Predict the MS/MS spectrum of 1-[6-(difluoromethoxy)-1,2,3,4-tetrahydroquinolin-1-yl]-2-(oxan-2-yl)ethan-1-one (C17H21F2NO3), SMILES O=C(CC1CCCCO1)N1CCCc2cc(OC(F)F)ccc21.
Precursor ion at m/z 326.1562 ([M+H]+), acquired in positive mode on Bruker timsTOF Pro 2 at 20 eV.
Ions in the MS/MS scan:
85.0652	37	C5H9O+
127.0760	8	C7H11O2+
200.0888	100	C10H12F2NO+
326.1569	89	C17H22F2NO3+
